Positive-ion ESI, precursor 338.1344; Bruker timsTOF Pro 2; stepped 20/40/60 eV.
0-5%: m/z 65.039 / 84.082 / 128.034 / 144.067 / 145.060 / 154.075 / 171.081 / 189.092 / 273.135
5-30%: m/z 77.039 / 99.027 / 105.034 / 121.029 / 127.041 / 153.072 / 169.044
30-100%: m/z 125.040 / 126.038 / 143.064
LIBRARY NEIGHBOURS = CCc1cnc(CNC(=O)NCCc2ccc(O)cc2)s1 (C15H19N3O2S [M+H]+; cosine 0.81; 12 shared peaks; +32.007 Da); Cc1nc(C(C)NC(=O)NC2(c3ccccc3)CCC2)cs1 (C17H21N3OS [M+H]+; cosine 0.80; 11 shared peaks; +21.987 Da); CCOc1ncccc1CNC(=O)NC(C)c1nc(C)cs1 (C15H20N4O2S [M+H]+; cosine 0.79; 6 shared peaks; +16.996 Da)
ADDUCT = [M+H]+
CANDIDATE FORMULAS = C11H23F4N3S2 (+0.5 ppm), C24H16FN (+1.3 ppm), C16H20FN3O2S (+3.3 ppm), C10H20ClF4N5O (-6.3 ppm), C9H23ClF2N5O2P (+7.5 ppm); 58 CHNOPSFCl formulas within 10 ppm
FORMULA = C16H20FN3O2S
RDBE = 8
SMILES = CCOc1ccc(CNC(=O)NCc2ncc(CC)s2)cc1F
